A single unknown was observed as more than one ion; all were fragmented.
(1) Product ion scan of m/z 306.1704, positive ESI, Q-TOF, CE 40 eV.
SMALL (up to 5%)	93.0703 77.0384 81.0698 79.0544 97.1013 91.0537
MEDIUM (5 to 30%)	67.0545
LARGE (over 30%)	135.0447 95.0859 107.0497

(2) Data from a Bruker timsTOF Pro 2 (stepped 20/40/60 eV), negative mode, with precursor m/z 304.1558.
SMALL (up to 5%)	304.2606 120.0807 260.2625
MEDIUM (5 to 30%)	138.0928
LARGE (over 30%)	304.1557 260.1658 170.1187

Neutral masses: 305.1631 from 306.1704 as [M+H]+; 305.1631 from 304.1558 as [M-H]-.
What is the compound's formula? C17H23NO4. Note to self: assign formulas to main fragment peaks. from the [M+H]+ precursor, 135.0447 C8H7O2+; 107.0497 C7H7O+; 95.0859 C7H11+; 93.0703 C7H9+; 67.0545 C5H7+. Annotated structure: COC(C(=O)NCc1ccc(C(=O)O)cc1)C1CCCCC1. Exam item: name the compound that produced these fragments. 4-[(2-cyclohexyl-2-methoxyacetamido)methyl]benzoic acid.
